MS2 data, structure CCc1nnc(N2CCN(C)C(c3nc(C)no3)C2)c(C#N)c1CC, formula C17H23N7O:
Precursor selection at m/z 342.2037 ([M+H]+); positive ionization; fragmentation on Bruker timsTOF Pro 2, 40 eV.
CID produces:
strong (>30%): 82.066 177.114 201.114 258.172
medium (5-30%): 83.061 97.077 215.130 227.130
